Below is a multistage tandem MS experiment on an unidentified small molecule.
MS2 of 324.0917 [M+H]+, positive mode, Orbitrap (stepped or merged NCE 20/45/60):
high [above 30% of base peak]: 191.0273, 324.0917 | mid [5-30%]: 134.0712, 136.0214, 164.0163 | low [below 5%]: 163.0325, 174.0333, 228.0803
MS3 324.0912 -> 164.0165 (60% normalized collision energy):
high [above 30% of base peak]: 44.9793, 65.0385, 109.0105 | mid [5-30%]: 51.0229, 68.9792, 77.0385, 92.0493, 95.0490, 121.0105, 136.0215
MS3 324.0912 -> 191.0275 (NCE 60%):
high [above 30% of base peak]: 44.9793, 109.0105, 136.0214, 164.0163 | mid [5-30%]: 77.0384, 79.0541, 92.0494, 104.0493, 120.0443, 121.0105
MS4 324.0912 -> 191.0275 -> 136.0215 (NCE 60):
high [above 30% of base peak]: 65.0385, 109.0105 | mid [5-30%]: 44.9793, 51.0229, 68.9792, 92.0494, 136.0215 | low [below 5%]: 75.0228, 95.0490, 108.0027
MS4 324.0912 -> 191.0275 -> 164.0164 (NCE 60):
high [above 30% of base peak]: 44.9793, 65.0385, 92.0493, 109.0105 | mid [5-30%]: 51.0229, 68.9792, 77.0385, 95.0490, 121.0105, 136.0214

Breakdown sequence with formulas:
C16H14N5OS+ -(C7H7N3)-> C9H7N2OS+ -(C2HNO)-> C7H6NS+
C16H14N5OS+ -(C7H7N3)-> C9H7N2OS+ -(CHN)-> C8H6NOS+
Formula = C16H13N5OS
Smiles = Cc1cn2nc(C(=O)Nc3nc4c(C)cccc4s3)ccc2n1
